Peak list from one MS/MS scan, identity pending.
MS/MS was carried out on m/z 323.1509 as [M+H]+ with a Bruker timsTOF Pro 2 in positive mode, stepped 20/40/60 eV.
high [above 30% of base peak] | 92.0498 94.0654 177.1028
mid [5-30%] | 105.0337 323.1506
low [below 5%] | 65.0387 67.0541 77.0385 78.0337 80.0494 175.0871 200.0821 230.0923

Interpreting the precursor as [M+H]+ gives M = 323.1509 - 1.0073, i.e. 322.1436 Da.
Mass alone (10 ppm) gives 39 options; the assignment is C18H18N4O2, error +2.0 ppm, RDBE 12.
Here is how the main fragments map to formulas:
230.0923 C12H12N3O2+, loss of C6H7N
177.1028 C10H13N2O+, loss of C8H6N2O
94.0654 C6H8N+, loss of C12H11N3O2
92.0498 C6H6N+, loss of C12H13N3O2
77.0385 C6H5+, loss of C12H14N4O2; phenyl
Observed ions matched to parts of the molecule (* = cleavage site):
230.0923 *N1CCOCC1c1noc(-c2ccccc2)n1
177.1028 *C1COCCN1Cc1cccnc1
94.0654 *Cc1cccnc1
92.0498 *Cc1cccnc1
So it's c1ccc(-c2nc(C3COCCN3Cc3cccnc3)no2)cc1, which fits C18H18N4O2.
